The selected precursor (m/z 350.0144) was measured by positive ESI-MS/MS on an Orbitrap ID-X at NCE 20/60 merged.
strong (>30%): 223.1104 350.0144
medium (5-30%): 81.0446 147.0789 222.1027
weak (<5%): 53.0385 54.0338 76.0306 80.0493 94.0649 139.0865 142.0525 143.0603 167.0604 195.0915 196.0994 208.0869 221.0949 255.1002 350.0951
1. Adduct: [M+H]+
2. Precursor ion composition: C14H13IN3+
3. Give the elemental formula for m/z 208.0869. C13H10N3+
4. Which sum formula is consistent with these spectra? C14H12IN3
5. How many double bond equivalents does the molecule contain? 10
6. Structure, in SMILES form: Cc1cc(C)n2nc(-c3ccc(I)cc3)cc2n1
